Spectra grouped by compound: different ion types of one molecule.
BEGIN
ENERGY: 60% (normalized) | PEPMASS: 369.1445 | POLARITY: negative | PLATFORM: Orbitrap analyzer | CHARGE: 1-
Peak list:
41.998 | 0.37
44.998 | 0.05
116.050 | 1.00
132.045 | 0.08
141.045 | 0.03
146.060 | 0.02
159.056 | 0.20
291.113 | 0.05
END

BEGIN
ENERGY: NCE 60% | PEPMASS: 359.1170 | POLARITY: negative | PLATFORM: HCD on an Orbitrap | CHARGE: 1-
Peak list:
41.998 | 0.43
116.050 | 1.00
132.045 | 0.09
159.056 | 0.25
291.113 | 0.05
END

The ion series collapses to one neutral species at 324.1463 from 369.1445 as [M+HCOO]-, 324.1476 from 359.1170 as [M+Cl]-.
FORMULA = C19H20N2O3
FRAGMENTS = from the [M+Cl]- precursor, 291.113 C18H15N2O2-, 116.050 C8H6N-, 41.998 CNO-
SMILES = COc1cccc(C(CNC(=O)c2cc3ccccc3[nH]2)OC)c1
